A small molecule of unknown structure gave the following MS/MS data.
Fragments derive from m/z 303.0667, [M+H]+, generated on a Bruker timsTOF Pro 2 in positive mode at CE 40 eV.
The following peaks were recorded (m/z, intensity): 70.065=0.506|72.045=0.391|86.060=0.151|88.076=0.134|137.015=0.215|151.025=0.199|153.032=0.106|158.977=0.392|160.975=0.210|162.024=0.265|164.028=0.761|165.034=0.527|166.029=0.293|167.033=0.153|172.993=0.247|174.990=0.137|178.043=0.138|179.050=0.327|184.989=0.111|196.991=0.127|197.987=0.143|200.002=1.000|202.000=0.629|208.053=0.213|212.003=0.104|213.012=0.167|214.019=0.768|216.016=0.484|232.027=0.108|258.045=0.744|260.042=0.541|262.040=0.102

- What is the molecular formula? C13H16Cl2N2O2
- SMILES: CC(C(N)=O)N1CCOC(c2ccc(Cl)c(Cl)c2)C1
